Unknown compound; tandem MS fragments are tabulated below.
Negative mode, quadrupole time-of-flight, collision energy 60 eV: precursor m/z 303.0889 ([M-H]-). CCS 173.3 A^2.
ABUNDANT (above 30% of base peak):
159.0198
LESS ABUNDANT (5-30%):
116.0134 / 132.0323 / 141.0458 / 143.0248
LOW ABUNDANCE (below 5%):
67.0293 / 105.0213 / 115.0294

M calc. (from [M-H]-): 303.0889 + 1.0073 = 304.0962 Da
55 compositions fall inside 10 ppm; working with C17H12N4O2 (+0.5 ppm; RDBE 14).
Fragments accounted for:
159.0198 C8H3N2O2-, loss of C9H8N2
143.0248 C8H3N2O-, loss of C9H8N2O
141.0458 C9H5N2-, loss of C8H6N2O2
132.0323 C7H4N2O-, loss of C10H7N2O
116.0134 C7H2NO-, loss of C10H9N3O
115.0294 C7H3N2-, loss of C10H8N2O2
Pieces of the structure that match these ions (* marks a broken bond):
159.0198 *C(=O)Nc1cc(C#N)ccc1O
143.0248 *C(=O)Nc1cc(C#N)ccc1*
141.0458 *c1cccc(-n2cccn2)c1
132.0323 *Nc1cc(C#N)ccc1O
All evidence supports C17H12N4O2 with the connectivity N#Cc1ccc(O)c(NC(=O)c2cccc(-n3cccn3)c2)c1.
Remember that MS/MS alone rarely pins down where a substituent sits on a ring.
